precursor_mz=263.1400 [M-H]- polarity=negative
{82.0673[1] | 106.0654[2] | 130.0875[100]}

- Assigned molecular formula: C14H20N2O3
- Elemental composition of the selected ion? C14H19N2O3-
- What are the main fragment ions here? 130.0875 C6H12NO2-
- Functional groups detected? carboxylic acid, amide, pyridine
- Which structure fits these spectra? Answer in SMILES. CCC(C)C(NC(=O)C(C)c1cccnc1)C(=O)O
- Which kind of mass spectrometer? Bruker timsTOF Pro 2
- CE: 40 eV
- CCS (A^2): 167.5
